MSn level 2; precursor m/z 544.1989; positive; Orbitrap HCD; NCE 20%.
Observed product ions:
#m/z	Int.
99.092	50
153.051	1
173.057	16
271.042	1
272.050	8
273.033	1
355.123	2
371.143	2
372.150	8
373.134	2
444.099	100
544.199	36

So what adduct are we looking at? [M+H]+
Monoisotopic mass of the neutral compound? 543.1916
Proposed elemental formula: C27H28F3N5O2S
Note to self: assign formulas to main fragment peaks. 444.099 C22H17F3N3O2S+, 173.057 C9H8F3+, 99.092 C5H11N2+
Give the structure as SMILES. CC(Oc1cc(-n2cnc3ccc(CN4CCN(C)CC4)cc32)sc1C(N)=O)c1ccccc1C(F)(F)F
